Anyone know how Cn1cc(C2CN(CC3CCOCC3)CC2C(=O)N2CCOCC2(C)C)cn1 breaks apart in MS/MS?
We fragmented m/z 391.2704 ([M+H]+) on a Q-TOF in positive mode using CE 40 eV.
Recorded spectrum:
strong (>30%): 391.270 [C21H35N4O3+] 276.171 [C15H22N3O2+] 99.081 [C6H11O+] 95.061 [C5H7N2+]
medium (5-30%): 248.176 [C14H22N3O+] 222.160 [C12H20N3O+] 192.114 [C10H14N3O+] 190.098 [C10H12N3O+] 178.098 [C9H12N3O+] 149.072 [C8H9N2O+] 121.076 [C7H9N2+] 97.065 [C6H9O+]
CCS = 203.1
